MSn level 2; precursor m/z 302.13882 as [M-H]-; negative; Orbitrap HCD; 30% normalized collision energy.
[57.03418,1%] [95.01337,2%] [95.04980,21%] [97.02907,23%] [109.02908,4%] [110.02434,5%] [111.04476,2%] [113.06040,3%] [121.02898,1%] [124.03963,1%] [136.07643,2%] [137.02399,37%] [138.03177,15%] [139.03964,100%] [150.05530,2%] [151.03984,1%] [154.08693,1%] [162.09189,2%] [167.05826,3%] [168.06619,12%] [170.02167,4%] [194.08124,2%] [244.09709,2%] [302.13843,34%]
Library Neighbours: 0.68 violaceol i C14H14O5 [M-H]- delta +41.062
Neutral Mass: 303.1471
Candidate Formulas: C11H22N5O3P (+0.2 ppm), C15H23F2NOS (-2.5 ppm), C17H21NO4 (-3.2 ppm); 12 CHNOPSFCl formulas within 5 ppm
Formula: C17H21NO4
Class: Phenethylamines
Name: fenoterol
Smiles: CC(Cc1ccc(O)cc1)NCC(O)c1cc(O)cc(O)c1
